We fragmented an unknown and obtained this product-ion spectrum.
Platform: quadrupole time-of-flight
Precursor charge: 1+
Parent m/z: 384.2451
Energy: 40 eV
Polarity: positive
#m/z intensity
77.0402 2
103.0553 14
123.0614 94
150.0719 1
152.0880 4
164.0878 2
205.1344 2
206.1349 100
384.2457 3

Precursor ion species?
[M+H]+
What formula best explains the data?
C23H30FN3O
Report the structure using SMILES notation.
CN(C)C(=O)Cc1ccc(NC2CCN(CCc3ccc(F)cc3)CC2)cc1
